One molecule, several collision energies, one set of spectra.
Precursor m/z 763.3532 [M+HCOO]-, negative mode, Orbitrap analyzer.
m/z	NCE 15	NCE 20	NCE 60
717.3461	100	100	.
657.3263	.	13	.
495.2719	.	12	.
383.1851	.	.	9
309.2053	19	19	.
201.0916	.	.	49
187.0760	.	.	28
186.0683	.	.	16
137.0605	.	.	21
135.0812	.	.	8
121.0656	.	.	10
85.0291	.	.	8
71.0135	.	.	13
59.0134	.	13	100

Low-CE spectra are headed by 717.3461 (C38H53O13-); high-CE spectra are headed by 59.0134 (C2H3O2-).
fragments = 717.3461 C38H53O13-; 657.3263 C36H49O11-; 201.0916 C13H13O2-; 187.0760 C12H11O2-; 186.0683 C12H10O2-; 137.0605 C8H9O2-; 71.0135 C3H3O2-; 59.0134 C2H3O2-
formula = C38H54O13
smiles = CC(=O)OC(C)(C)C=CC(=O)C(C)(O)C1C(O)CC2(C)C3CC=C4C(C=C(OC5OC(CO)C(O)C(O)C5O)C(=O)C4(C)C)C3(C)C(=O)CC12C
